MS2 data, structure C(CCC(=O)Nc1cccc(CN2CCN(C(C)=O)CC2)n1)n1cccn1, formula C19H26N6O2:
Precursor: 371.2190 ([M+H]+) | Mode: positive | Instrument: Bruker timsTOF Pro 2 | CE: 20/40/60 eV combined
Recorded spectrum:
- 69.034   9.4%
- 107.060   5.5%
- 109.076   19.1%
- 133.040   5.5%
- 137.071   100.0%
- 163.087   5.8%
- 175.088   9.9%
- 193.145   4.0%
- 235.156   6.7%
- 261.171   17.3%
- 303.181   9.8%
- 329.208   3.6%
- 371.219   79.4%
